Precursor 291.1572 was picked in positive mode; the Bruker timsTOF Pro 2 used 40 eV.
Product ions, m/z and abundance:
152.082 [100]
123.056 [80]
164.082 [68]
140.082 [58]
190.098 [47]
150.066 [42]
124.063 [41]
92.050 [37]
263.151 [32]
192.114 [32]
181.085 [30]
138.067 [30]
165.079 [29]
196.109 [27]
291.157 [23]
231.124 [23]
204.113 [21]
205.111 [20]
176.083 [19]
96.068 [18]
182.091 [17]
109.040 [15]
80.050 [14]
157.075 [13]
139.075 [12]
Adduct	[M+H]+
Precursor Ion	C13H19N6O2+
Formula	C13H18N6O2
Rdbe	8
Groups	methoxy, aniline nitrogen, pyrrolidine, pyrimidine
Smiles	COc1nc(C)cc(N2CC(OC)C(c3c[nH]nn3)C2)n1
